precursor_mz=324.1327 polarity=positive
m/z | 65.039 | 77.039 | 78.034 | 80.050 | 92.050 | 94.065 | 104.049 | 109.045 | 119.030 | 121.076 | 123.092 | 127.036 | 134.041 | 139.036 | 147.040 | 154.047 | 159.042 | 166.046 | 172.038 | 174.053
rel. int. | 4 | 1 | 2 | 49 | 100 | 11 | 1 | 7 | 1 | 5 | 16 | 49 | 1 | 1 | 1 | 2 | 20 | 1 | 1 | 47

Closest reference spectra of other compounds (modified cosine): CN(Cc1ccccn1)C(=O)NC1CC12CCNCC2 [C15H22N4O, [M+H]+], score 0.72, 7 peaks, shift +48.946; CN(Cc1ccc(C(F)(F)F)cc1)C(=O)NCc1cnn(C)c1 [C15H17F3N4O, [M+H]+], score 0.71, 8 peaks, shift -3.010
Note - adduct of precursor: [M+H]+
So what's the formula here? C16H16F3N3O
Identify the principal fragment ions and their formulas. 174.053 C8H7F3N+, 159.042 C8H6F3+, 127.036 C7H5F2+, 92.050 C6H6N+, 80.050 C5H6N+
2D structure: CN(Cc1ccccn1)C(=O)C(N)c1cccc(C(F)(F)F)c1
Identity: 2-amino-N-methyl-N-[(pyridin-2-yl)methyl]-2-[3-(trifluoromethyl)phenyl]acetamide
Instrument: Bruker timsTOF Pro 2
Which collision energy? 60 eV
